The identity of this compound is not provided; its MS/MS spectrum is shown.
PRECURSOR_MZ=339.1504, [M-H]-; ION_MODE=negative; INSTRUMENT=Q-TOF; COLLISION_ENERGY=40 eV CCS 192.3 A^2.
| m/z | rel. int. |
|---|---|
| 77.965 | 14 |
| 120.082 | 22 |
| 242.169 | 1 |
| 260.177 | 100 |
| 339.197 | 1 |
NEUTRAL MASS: 340.1569
PRECURSOR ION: C15H23N4O3S-
FORMULA: C15H24N4O3S
RDBE: 6
SMILES: c1c(C)cc(C)cc1NC(=O)CN1CCCN(S(N)(=O)=O)CC1
